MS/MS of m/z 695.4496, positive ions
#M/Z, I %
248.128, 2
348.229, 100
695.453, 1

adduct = [2M+H]+
neutral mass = 347.2209
formula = C19H29N3O3
fragments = 348.229 C19H30N3O3+
smiles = CCC(C)C(OC)C(=O)Nc1ccc(C(=O)N2CCN(C)CC2)cc1
instrument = Bruker timsTOF Pro 2
collision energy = 20 eV
ccs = 284.0
